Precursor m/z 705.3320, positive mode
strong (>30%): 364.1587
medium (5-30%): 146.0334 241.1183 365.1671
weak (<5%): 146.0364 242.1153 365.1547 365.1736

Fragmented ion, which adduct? [2M+Na]+. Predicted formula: C15H19N9O. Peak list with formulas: 364.1587 C15H19N9NaO+, 241.1183 C10H14N6Na+, 146.0334 C5H5N3NaO+. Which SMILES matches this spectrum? Cc1nc2cncc(N3CCN(C(=O)Nc4ccn(C)n4)CC3)n2n1. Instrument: Bruker timsTOF Pro 2. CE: 60 eV. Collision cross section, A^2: 260.2.
